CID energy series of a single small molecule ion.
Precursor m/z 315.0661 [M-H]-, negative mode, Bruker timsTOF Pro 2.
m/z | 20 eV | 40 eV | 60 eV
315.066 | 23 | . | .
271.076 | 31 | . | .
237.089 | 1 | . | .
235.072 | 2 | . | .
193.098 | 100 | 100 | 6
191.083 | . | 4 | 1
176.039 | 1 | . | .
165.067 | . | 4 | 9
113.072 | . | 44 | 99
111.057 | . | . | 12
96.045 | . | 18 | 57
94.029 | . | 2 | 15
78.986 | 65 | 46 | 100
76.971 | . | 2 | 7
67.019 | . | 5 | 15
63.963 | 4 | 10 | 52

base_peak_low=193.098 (C10H13N2O2-); base_peak_high=78.986 (CH3O2S-)
fragments: 271.076 C11H15N2O4S-; 193.098 C10H13N2O2-; 113.072 C5H9N2O-; 111.057 C5H7N2O-; 96.045 C5H6NO-; 94.029 C5H4NO-; 78.986 CH3O2S-; 67.019 C4H3O-
formula: C12H16N2O6S
name: 5-{[(1-methanesulfonylpyrrolidin-2-yl)formamido]methyl}furan-2-carboxylic acid
smiles: N1(S(C)(=O)=O)CCCC1C(=O)NCc1ccc(C(=O)O)o1
